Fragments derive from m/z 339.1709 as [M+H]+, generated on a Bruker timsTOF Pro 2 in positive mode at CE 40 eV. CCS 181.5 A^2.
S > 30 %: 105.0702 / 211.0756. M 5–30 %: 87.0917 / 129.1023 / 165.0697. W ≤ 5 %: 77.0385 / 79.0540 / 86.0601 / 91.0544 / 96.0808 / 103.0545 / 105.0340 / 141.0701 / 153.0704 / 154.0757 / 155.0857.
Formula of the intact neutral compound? C20H22N2O3. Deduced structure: CC(=O)N1CCN(C(=O)c2cc(Cc3ccccc3)ccc2O)CC1.
